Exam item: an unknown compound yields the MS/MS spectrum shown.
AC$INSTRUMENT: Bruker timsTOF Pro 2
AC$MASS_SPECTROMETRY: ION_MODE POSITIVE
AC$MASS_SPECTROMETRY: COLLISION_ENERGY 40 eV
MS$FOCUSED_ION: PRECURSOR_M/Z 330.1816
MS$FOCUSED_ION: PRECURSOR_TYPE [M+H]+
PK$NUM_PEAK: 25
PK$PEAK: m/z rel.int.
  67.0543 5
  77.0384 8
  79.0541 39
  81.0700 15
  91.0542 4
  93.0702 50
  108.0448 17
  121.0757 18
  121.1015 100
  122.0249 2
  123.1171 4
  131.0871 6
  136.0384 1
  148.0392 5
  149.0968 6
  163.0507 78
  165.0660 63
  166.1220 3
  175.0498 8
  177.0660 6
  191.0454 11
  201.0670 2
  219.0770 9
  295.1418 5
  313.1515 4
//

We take [M+H]+, so the intact neutral weighs 330.1816 - 1.0073 = 329.1743 Da.
Candidate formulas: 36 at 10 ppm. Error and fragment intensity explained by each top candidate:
C11H23N9OS -0.9 ppm, 98%
C18H23N3O3 +1.2 ppm, 98%
C13H24ClN7O +3.8 ppm, 99%
C12H24N7O2P +4.3 ppm, 100%
C11H20FN9O2 +5.8 ppm, 97%
Rather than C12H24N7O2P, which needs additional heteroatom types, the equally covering C18H23N3O3 is selected (+1.2 ppm, RDBE 9).
Observed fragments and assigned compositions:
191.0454 C9H7N2O3+, loss of C9H17N
165.0660 C8H9N2O2+, loss of C10H15NO
163.0507 C8H7N2O2+, loss of C10H17NO
121.1015 C9H13+, loss of C9H11N3O3
121.0757 C7H9N2+, loss of C11H15NO3
108.0448 C6H6NO+, loss of C12H18N2O2
93.0702 C7H9+, loss of C11H15N3O3
81.0700 C6H9+, loss of C12H15N3O3
79.0541 C6H7+, loss of C12H17N3O3
Cleaved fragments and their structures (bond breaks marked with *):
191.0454 *C(=O)Nc1ccc2oc(=O)n(C)c2c1
165.0660 *Nc1ccc2oc(=O)n(C)c2c1
163.0507 *Nc1ccc2oc(=O)n(C)c2c1
121.1015 *C1CC2CCCC(C1)C2*
The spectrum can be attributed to 9-amino-N-(3-methyl-2-oxo-2,3-dihydro-1,3-benzoxazol-5-yl)bicyclo[3.3.1]nonane-3-carboxamide, C18H23N3O3, Cn1c(=O)oc2ccc(NC(=O)C3CC4CCCC(C3)C4N)cc21.
